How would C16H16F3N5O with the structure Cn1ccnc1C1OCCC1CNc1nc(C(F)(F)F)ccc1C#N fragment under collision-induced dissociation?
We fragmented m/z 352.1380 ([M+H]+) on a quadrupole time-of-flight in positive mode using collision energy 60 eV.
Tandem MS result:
1) 122.0847 (100%)
2) 107.0611 (99%)
3) 123.0923 (85%)
4) 180.0375 (79%)
5) 135.0925 (76%)
6) 121.0768 (57%)
7) 153.0265 (55%)
8) 120.0690 (37%)
9) 153.1032 (34%) = C8H13N2O+
10) 133.0768 (32%)
11) 200.0432 (28%) = C8H5F3N3+
12) 126.0157 (20%)
13) 95.0610 (18%)
14) 119.0611 (18%)
15) 134.0841 (17%)
16) 173.0324 (12%) = C7H4F3N2+
17) 81.0451 (12%) = C4H5N2+
18) 83.0608 (11%) = C4H7N2+
19) 96.0687 (11%)
20) 130.0404 (10%) = C7H4N3+
CCS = 172.8
